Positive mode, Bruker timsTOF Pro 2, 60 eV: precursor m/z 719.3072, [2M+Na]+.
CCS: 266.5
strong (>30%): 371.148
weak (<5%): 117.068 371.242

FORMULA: C20H20N4O2
PRECURSOR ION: C40H40N8NaO4+
GROUPS: amide, methoxy, benzene ring
SMILES: COc1ccc(-c2nc(CNC(=O)C3(c4ccccc4)CC3)n[nH]2)cc1
